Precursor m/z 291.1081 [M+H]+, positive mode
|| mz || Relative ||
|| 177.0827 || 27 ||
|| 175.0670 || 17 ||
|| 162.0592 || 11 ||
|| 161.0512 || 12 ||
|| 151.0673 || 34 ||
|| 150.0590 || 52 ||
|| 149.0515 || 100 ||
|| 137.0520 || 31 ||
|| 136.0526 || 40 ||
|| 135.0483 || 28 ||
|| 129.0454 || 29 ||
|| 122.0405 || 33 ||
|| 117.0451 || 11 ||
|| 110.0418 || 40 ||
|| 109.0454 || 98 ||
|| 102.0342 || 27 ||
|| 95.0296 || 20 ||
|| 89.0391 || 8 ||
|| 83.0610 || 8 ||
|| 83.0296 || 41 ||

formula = C14H15FN4S
fragments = 150.0590 C8H7FN2+; 149.0515 C8H6FN2+; 109.0454 C7H6F+
rdbe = 9
smiles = CCn1c(CSc2nccn2C)nc2c(F)cccc21
instrument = Bruker timsTOF Pro 2
collision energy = 60 eV
ccs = 161.3
